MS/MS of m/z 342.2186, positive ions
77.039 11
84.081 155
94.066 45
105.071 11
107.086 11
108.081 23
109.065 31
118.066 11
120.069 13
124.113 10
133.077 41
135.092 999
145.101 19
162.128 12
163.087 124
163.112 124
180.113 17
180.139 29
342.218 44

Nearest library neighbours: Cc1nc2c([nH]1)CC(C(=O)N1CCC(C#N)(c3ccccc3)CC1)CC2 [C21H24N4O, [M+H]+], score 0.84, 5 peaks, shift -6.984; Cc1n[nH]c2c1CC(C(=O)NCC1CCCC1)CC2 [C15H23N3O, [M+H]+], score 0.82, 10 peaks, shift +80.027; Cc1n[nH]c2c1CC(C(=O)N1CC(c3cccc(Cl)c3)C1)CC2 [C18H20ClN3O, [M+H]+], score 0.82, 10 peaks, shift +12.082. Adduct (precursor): [M+H]+. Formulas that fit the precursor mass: C12H29ClFN7O (+2.1 ppm), C20H27N3O2 (+2.9 ppm), C17H28F5N (-8.4 ppm), C10H31N9S2 (-9.0 ppm); 28 CHNOPSFCl formulas within 10 ppm. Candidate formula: C20H27N3O2. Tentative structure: C1CC(C(=O)N2CCCCC2c2ccc(CC)o2)Cc2c1cnn2C. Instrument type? Bruker timsTOF Pro 2. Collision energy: 40 eV. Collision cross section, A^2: 187.8.
